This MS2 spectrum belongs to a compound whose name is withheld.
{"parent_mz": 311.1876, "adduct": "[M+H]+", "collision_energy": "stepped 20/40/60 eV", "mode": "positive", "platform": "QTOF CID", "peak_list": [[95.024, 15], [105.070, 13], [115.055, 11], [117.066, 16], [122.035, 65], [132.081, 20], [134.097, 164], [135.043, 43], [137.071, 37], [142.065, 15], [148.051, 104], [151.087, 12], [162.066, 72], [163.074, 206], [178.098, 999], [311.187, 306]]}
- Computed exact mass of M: 310.1794
- MS2 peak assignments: 178.098 C9H12N3O+, 163.074 C8H9N3O+, 162.066 C8H8N3O+, 148.051 C7H6N3O+, 134.097 C9H12N+
- Name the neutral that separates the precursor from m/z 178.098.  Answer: C9H11N
- Neutral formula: C18H22N4O
- RDBE: 10
- Annotation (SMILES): CC(C)(C)c1ncc(NC(=O)N2CCc3ccccc3C2)cn1
- Known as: N-(2-tert-butylpyrimidin-5-yl)-1,2,3,4-tetrahydroisoquinoline-2-carboxamide
